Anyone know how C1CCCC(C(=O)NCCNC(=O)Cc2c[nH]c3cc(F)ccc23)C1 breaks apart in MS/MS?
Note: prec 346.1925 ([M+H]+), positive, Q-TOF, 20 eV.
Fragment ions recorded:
{"ms2": [[218.1094,1.000,"C12H13FN3+"],[236.1195,0.966,"C12H15FN3O+"],[219.0934,0.778,"C12H12FN2O+"],[346.1931,0.761,"C19H25FN3O2+"],[154.1233,0.306,"C9H16NO+"],[171.1502,0.258,"C9H19N2O+"],[153.1392,0.096,"C9H17N2+"],[83.0869,0.062,"C6H11+"],[148.0577,0.053,"C9H7FN+"],[176.0512,0.048,"C10H7FNO+"],[328.1812,0.036,"C19H23FN3O+"]]}
